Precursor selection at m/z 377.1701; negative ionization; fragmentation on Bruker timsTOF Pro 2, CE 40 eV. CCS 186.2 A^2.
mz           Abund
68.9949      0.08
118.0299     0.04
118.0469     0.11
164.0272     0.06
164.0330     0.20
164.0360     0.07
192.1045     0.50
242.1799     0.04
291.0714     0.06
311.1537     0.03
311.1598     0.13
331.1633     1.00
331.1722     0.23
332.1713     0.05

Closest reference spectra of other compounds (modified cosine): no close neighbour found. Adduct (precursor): [M+HCOO]-. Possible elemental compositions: C9H23F3N8S (+0.1 ppm), C16H23F3N2O2 (+2.2 ppm), C21H26ClF (+3.6 ppm), C13H24N4O6 (+7.0 ppm); 36 CHNOPSFCl formulas within 10 ppm. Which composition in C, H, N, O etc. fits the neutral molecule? C16H23F3N2O2. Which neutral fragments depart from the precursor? CH2O2 (formic acid from the adduct) to 331.1633. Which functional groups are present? alcohol, urea, trifluoromethyl. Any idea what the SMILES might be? O=C(NC(C1CC1)C(F)(F)F)NC12CC3CC(CC(O)(C3)C1)C2. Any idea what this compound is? 3-(1-cyclopropyl-2,2,2-trifluoroethyl)-1-(3-hydroxyadamantan-1-yl)urea.
